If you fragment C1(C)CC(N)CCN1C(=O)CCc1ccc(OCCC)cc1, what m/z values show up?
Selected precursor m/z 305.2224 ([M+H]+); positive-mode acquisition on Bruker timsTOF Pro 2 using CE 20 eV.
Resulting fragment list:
(98.097 : 100); (305.223 : 91); (115.123 : 59)
(149.097 : 18); (288.196 : 13); (107.049 : 2)
